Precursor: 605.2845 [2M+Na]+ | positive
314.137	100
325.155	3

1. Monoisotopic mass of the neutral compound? 291.1471
2. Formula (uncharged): C16H21NO4
3. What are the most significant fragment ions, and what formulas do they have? 314.137 C16H21NNaO4+
4. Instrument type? Bruker timsTOF Pro 2
5. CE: 20/40/60 eV combined
6. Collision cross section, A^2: 244.4
